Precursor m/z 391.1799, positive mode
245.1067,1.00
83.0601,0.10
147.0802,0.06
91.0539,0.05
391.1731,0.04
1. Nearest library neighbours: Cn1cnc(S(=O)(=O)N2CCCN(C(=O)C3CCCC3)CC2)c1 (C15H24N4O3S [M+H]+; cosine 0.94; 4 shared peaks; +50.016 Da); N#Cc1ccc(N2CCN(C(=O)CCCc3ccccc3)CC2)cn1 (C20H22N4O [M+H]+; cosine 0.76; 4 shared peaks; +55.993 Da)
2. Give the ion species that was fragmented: [M+H]+
3. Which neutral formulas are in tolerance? C19H26N4O3S (+0.2 ppm), C20H19FN8 (+2.4 ppm), C13H27N8O2PS (+2.8 ppm), C16H24F2N4O5 (+2.9 ppm); 53 CHNOPSFCl formulas within 5 ppm
4. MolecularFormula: C19H26N4O3S
5. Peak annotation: 245.1067 C9H17N4O2S+; 147.0802 C10H11O+; 91.0539 C7H7+; 83.0601 C4H7N2+
6. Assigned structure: Cn1cnc(S(=O)(=O)N2CCCN(C(=O)CCCc3ccccc3)CC2)c1
7. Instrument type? Orbitrap ID-X
8. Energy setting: 30% (normalized)
